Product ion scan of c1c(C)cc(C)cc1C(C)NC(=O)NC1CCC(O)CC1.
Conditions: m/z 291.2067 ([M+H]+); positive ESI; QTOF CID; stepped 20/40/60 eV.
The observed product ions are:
peakList = {77.039: 2.4, 79.055: 3.2, 81.070: 4.0, 91.055: 11.2, 98.097: 4.9, 103.055: 2.4, 105.070: 22.0, 115.055: 8.8, 117.070: 9.5, 118.078: 6.7, 131.086: 12.4, 133.102: 100.0, 141.103: 8.0, 159.114: 34.8, 291.208: 27.6}
Collision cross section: 175.9
